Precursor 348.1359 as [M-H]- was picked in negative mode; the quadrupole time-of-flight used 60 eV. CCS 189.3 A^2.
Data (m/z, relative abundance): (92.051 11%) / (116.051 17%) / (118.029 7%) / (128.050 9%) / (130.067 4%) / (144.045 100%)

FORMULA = C20H19N3O3
SMILES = CCNC(=O)c1cccc(NC(=O)Cn2c(=O)ccc3ccccc32)c1
